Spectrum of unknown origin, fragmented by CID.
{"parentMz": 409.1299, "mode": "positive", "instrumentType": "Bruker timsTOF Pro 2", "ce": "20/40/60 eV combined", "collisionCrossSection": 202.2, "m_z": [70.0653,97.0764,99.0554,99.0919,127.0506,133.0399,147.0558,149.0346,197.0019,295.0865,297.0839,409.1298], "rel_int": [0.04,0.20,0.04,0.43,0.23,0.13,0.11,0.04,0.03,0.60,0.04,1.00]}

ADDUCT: [M+H]+
FORMULA: C16H20N6O5S
SMILES: c1(=O)[nH]c2ccc(S(=O)(=O)N3CCN(CC(=O)N4CCNC4=O)CC3)cc2[nH]1
NAME: 5-({4-[2-oxo-2-(2-oxoimidazolidin-1-yl)ethyl]piperazin-1-yl}sulfonyl)-2,3-dihydro-1H-1,3-benzodiazol-2-one
